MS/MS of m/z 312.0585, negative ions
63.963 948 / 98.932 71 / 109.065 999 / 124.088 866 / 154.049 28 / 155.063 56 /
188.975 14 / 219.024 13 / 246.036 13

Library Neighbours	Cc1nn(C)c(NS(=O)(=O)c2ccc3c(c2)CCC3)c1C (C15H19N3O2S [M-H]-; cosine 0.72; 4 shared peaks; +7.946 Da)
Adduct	[M-H]-
Formula	C13H16ClN3O2S
Fragments	124.088 C6H10N3-, 63.963 O2S-
Rdbe	7
Groups	sulfonamide, benzene ring, pyrazole, aryl chloride
Smiles	Cc1ccc(S(=O)(=O)Nc2c(C)c(C)nn2C)c(Cl)c1
Instrument	Bruker timsTOF Pro 2
Collision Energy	60 eV
Ccs	167.3
